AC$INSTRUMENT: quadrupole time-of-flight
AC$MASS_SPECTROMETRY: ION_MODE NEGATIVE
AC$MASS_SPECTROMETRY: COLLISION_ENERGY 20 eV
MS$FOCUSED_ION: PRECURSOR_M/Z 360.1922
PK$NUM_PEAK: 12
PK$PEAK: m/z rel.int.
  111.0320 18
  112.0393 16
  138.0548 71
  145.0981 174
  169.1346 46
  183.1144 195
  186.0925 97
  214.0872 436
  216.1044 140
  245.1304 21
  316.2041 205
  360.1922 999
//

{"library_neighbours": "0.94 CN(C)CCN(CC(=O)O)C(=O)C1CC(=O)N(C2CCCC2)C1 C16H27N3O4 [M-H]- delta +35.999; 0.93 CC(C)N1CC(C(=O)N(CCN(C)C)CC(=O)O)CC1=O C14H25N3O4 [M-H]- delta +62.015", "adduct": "[M-H]-", "neutral_mass": "361.2002", "formula": "C19H27N3O4", "fragments": "316.2041 C18H26N3O2-, 214.0872 C13H12NO2-, 183.1144 C9H15N2O2-", "groups": "carboxylic acid, amide, lactam, tertiary amine, benzene ring", "smiles": "Cc1ccc(CN2CC(C(=O)N(CCN(C)C)CC(=O)O)CC2=O)cc1"}
